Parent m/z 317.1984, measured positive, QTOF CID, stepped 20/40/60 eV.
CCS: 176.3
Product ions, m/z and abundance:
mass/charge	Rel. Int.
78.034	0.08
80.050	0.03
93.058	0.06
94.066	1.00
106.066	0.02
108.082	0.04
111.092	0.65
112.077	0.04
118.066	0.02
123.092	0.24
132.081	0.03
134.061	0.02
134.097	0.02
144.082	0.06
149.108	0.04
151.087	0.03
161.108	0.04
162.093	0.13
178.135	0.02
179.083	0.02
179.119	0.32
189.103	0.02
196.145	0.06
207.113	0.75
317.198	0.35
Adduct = [M+H]+
Formula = C17H24N4O2
Smiles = Cc1nn(C)c(C)c1C1OCCC1NC(=O)C(C)n1cccc1
